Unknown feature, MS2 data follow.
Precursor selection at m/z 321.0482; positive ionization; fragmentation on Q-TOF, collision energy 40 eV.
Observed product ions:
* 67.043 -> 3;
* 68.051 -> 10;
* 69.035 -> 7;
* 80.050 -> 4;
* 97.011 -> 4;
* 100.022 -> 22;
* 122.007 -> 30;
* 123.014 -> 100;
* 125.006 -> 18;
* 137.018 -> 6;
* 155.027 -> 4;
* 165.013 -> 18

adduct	[M+H]+
formula	C13H12N4O2S2
groups	thioether, thiophene
smiles	o1nc(CSc2nnc(-c3sccc3C)o2)nc1C1CC1
